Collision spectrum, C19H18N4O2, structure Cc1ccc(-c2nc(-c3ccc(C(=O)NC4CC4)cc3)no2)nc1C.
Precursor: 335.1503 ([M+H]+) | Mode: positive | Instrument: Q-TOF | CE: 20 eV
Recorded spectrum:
over 30% | 335.151 [C19H19N4O2+] / 184.088 [C11H10N3+] / 134.061 [C8H8NO+] / 106.066 [C7H8N+]
5 to 30% | 124.076
up to 5% | 191.119 / 152.071 / 79.055 [C6H7+]
CCS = 193.4
